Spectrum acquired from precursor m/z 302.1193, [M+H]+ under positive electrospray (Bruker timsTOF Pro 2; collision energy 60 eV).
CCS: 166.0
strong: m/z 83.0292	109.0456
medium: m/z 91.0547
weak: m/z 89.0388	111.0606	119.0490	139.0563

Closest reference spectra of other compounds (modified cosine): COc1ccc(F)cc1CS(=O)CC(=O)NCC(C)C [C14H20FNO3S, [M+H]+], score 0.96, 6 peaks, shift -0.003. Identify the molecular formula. C17H16FNO3. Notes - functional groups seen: amide; methoxy; benzene ring; aryl fluoride. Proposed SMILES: COc1ccc(F)cc1CNC(=O)C1COc2ccccc21.
